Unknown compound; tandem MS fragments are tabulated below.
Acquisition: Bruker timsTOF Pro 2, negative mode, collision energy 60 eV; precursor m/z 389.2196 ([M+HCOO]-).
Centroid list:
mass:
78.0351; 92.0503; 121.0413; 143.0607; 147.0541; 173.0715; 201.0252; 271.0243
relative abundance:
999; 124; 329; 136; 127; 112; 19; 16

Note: [M+HCOO]- assumed; M = 389.2196 - 44.9982 = 344.2214 Da.
22 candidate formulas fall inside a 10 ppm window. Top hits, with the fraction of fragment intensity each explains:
C19H28N4O2 +0.5 ppm, 98%
C12H28N10S -1.5 ppm, 92%
C16H29FN4O3 -2.8 ppm, 86%
C15H24N10 +8.3 ppm, 98%
C16H32N4O2S -9.3 ppm, 98%
Fragment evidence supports C19H28N4O2 and C15H24N10 equally; accepted formula C19H28N4O2 at +0.5 ppm with RDBE 8.
Interpretation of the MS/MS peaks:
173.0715 C10H9N2O-, loss of C10H20N2O3
143.0607 C9H7N2-, loss of C11H22N2O4
121.0413 C6H5N2O-, loss of C14H24N2O3
92.0503 C6H6N-, loss of C14H23N3O4
78.0351 C5H4N-, loss of C15H25N3O4
Fragment-to-structure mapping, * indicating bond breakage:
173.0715 *C1CCN(C(=O)c2ccncc2)C1
121.0413 *N(*)C(=O)c1ccncc1
78.0351 *c1ccncc1
Our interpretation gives 1-(2-cyclohexylethyl)-3-[1-(pyridine-4-carbonyl)pyrrolidin-3-yl]urea (C19H28N4O2): C1C(NC(=O)NCCC2CCCCC2)CCN1C(=O)c1ccncc1
